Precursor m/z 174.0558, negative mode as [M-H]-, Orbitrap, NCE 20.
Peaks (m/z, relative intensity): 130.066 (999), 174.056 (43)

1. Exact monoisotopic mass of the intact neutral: 175.0633
2. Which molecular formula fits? C10H9NO2
3. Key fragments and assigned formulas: 130.066 C9H8N-
4. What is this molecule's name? 3-cyano-4-ethylbenzoic acid
5. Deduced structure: CCc1ccc(C(=O)O)cc1C#N
